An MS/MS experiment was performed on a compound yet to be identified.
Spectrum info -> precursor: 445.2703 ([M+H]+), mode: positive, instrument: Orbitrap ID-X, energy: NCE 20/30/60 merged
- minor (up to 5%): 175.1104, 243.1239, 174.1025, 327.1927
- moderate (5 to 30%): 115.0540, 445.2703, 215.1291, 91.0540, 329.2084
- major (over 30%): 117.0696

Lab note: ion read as [M+H]+, so M = 445.2703 - 1.0073 = 444.2630 Da.
Considering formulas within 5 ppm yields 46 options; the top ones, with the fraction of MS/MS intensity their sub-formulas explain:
C26H40N2S2 -0.6 ppm, 91%
C21H32F4N6 +1.3 ppm, 94%
C26H32N6O -1.7 ppm, 100%
C18H34ClFN10 -2.3 ppm, 94%
C23H33FN6O2 -4.2 ppm, 100%
Parsimony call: C26H32N6O (-1.7 ppm, RDBE 14) beats C23H33FN6O2, which covers the fragments equally but needs more heteroatom kinds.
Peak-by-peak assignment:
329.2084 C17H25N6O+, loss of C9H8
215.1291 C12H15N4+, loss of C14H18N2O
117.0696 C9H9+, loss of C17H24N6O
115.0540 C9H7+, loss of C17H26N6O
91.0540 C7H7+, loss of C19H26N6O; benzyl/tropylium
Correct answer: Cc1cc(C)nc(-n2nc(C)c(CC(=O)N3CCN(CC=Cc4ccccc4)CC3)c2C)n1 with formula C26H32N6O
